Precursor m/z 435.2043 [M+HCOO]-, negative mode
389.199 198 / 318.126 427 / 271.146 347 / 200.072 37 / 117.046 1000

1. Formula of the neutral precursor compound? C23H26N4O2
2. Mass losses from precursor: CH2O2 (formic acid from the adduct) to 389.199
3. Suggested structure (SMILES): CC(C)N1CC(C(=O)NCc2ccc(Cn3cnc4ccccc43)cc2)CC1=O
4. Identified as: N-({4-[(1H-1,3-benzodiazol-1-yl)methyl]phenyl}methyl)-5-oxo-1-(propan-2-yl)pyrrolidine-3-carboxamide
5. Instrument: Bruker timsTOF Pro 2
6. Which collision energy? 40 eV
7. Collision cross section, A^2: 216.6
